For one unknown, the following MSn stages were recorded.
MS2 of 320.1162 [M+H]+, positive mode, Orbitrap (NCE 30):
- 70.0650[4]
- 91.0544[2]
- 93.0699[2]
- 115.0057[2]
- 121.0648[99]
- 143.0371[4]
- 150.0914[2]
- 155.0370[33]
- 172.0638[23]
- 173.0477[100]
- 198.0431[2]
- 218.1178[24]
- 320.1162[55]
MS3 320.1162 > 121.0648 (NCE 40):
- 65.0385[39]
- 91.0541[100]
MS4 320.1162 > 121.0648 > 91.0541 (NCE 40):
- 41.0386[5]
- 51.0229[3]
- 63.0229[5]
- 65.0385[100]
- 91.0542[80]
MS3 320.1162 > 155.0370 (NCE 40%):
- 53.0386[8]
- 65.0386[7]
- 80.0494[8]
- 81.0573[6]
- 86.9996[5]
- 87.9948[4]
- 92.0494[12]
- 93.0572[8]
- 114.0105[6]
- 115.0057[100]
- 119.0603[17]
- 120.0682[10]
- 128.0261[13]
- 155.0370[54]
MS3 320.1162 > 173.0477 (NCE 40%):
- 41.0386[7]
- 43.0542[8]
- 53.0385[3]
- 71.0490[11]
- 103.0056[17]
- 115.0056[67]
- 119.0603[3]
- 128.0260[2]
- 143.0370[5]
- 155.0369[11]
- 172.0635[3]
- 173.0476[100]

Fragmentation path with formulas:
C16H19ClN3O2+ -(C8H10ClN3O)-> C8H9O+ -(CH2O)-> C7H7+
C16H19ClN3O2+ -(C9H11NO2)-> C7H8ClN2+
- Formula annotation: C16H18ClN3O2
- In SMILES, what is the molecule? COc1ccccc1CC(=O)N1CC(Cn2cc(Cl)cn2)C1
